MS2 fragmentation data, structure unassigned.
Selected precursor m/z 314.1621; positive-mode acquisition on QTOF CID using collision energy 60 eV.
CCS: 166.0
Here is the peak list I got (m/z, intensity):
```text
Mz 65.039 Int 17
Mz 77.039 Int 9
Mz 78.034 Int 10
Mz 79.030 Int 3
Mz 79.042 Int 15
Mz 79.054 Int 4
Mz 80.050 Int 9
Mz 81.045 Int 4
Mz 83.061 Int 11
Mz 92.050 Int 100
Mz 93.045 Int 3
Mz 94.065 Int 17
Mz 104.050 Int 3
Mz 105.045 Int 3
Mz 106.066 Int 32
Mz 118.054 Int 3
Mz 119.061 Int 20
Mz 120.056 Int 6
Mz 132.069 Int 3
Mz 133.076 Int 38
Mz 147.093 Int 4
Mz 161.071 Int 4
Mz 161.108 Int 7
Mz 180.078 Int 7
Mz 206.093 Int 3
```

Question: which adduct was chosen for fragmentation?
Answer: [M+H]+
Question: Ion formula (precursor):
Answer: C16H20N5O2+
Question: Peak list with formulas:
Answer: 133.076 C8H9N2+; 106.066 C7H8N+; 92.050 C6H6N+
Question: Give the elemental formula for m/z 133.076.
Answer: C8H9N2+
Question: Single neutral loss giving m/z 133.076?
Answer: C8H11N3O2
Question: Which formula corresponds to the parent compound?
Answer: C16H19N5O2
Question: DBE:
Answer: 10
Question: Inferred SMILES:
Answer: COC(=O)c1ccc(N2CCN(Cc3cccnc3)CC2)nn1
